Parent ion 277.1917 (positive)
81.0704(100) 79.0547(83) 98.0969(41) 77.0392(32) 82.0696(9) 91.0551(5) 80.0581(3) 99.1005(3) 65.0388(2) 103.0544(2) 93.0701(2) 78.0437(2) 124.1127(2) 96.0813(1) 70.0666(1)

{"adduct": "[M+H]+", "candidate_formulas": "C9H24N8S (-0.1 ppm), C13H25FN2O3 (-1.8 ppm), C16H24N2O2 (+2.3 ppm), C11H25ClN6 (+5.4 ppm), C13H28N2O2S (-9.9 ppm); 8 CHNOPSFCl formulas within 10 ppm", "formula": "C16H24N2O2", "precursor_ion": "C16H25N2O2+", "smiles": "CC(=O)NC1CCC(NCCOc2ccccc2)CC1", "instrument": "Bruker timsTOF Pro 2", "collision_energy": "60 eV", "ccs": "170.0"}
